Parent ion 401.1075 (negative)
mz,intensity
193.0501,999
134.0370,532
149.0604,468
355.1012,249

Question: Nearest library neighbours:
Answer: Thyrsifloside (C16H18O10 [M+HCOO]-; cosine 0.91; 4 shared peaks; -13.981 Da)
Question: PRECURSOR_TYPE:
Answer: [M+HCOO]-
Question: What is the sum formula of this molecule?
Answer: C16H20O9
Question: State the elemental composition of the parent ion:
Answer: C17H21O11-
Question: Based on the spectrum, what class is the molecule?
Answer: Carbohydrates and carbohydrate conjugates
Question: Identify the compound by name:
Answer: 2-beta-D-Glucopyranosyloxy-4-methoxy-cis-cinnamic acid
Question: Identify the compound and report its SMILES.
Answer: COc1ccc(C=CC(=O)O)c(OC2OC(CO)C(O)C(O)C2O)c1
Question: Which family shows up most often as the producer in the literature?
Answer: Asteraceae
Question: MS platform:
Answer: Orbitrap ID-X
Question: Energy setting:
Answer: merged NCE 15/20/60
